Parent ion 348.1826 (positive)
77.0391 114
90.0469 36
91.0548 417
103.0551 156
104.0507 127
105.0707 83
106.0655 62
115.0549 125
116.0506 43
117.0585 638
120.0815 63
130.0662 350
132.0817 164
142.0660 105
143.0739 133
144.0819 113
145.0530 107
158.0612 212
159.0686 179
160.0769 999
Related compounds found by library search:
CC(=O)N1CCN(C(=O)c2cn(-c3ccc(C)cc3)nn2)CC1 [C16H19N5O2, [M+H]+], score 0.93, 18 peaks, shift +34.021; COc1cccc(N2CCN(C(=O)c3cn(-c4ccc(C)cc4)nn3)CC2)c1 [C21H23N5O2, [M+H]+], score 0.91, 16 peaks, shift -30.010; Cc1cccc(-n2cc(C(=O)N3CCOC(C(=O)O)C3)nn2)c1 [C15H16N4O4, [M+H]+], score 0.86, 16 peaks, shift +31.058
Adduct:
[M+H]+
So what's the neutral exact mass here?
347.1746
Formula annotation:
C20H21N5O
Identify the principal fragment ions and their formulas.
160.0769 C10H10NO+; 159.0686 C8H7N4+; 158.0612 C10H8NO+; 132.0817 C9H10N+; 130.0662 C9H8N+; 117.0585 C8H7N+; 103.0551 C8H7+; 91.0548 C7H7+
Which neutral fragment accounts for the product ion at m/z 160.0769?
C10H12N4
Does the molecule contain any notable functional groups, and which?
amide, aniline nitrogen, benzene ring, piperazine
Candidate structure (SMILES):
Cc1ccc(-n2cc(C(=O)N3CCN(c4ccccc4)CC3)nn2)cc1
Instrument:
Bruker timsTOF Pro 2
Collision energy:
60 eV
Collision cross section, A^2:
192.9
